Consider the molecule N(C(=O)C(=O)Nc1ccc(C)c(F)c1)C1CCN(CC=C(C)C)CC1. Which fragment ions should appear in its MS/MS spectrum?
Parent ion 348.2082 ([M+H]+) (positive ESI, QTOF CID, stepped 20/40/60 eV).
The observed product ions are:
large [30-100%]:
280.1467 [C14H19FN3O2+] / 348.2089 [C19H27FN3O2+]
medium [5-30%]:
84.0821 [C5H10N+] / 127.0873 [C6H11N2O+]
small [0-5%]:
82.0665 [C5H8N+] / 110.0612 / 263.1194 [C14H16FN2O2+]
CCS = 193.9
